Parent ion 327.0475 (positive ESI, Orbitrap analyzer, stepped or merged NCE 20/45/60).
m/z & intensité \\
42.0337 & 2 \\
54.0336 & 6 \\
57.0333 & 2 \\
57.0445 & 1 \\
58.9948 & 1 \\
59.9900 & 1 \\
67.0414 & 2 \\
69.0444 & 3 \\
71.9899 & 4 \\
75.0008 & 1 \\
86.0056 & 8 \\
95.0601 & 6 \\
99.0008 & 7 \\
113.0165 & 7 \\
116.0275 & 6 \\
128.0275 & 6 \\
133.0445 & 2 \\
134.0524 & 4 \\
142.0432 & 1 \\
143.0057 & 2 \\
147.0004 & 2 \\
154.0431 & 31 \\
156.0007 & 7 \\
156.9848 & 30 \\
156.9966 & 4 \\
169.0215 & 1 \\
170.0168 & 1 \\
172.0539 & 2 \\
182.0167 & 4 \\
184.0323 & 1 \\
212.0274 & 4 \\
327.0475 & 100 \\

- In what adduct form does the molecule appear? [M+H]+
- Neutral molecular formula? C13H12ClFN4OS
- Key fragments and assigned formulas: 212.0274 C10H8ClFNO+, 156.9848 C7H3ClFO+, 156.0007 C7H4ClFN+, 116.0275 C3H6N3S+, 54.0336 C3H4N+
- Structure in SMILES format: s1c(C)nnc1N1CC(NC(=O)c2cc(F)cc(Cl)c2)C1
